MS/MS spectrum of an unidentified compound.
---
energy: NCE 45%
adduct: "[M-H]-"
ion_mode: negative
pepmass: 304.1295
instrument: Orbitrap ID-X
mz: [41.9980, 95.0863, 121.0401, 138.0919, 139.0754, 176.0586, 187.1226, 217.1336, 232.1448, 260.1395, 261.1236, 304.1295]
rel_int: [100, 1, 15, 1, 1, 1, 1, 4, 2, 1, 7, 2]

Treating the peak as [M-H]- leaves a neutral of 304.1295 + 1.0073 = 305.1368 Da.
A 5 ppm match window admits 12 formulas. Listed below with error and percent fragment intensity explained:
C10H20ClN7O2 +0.2 ppm, 95%
C13H21F2N3OS -1.8 ppm, 98%
C15H19N3O4 -2.6 ppm, 100%
m/z 176.0586 fits C9H8N2O2- from C15H19N3O4 but has no sub-formula in C13H21F2N3OS.
The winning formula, C15H19N3O4, shows a -2.6 ppm deviation and RDBE 8.
Candidate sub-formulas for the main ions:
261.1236 C14H17N2O3-, loss of isocyanic acid (CHNO)
217.1336 C13H17N2O-, loss of C2HNO3
121.0401 C6H5N2O-, loss of C9H13NO3
41.9980 CNO-, loss of C14H18N2O3; cyanate
Assign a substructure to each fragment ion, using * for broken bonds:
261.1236 *c1ccc(C(=O)N2CCC(CCC(=O)O)CC2)nc1
217.1336 *CCC1CCN(C(=O)c2ccc(*)cn2)CC1
121.0401 *c1ccc(C(N)=O)cn1
Confirmed: C(CC(=O)O)C1CCN(C(=O)c2ccc(C(N)=O)cn2)CC1 (C15H19N3O4).
